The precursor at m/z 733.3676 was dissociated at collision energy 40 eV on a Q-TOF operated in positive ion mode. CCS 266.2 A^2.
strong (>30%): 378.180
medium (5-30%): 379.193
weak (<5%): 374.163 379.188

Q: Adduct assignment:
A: [2M+Na]+
Q: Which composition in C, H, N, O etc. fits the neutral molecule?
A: C20H25N3O3
Q: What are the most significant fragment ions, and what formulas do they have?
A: 378.180 C20H25N3NaO3+
